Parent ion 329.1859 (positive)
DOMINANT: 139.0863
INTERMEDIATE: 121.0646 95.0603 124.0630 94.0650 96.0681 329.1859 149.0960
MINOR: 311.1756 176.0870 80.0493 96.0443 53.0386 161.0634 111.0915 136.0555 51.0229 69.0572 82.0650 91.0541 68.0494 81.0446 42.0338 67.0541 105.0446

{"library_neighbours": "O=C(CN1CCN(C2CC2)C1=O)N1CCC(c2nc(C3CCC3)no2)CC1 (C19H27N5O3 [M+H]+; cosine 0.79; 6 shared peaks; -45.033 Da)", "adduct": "[M+H]+", "formula": "C19H24N2O3", "smiles": "CCC(CC(=O)Nc1c(C)ccn(C)c1=O)c1ccc(OC)cc1", "instrument": "Orbitrap ID-X, MSn scans merged into one pseudo-MS2", "collision_energy": "stepped or merged NCE 15/20/30/40/60"}
